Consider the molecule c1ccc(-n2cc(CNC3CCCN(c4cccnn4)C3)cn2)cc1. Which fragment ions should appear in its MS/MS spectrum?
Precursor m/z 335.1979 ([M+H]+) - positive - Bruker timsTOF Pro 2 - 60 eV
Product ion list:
tall: [77.039, 103.055, 104.050, 117.058, 128.050, 130.066, 142.053, 157.076]
medium: [140.050, 155.061, 156.068]
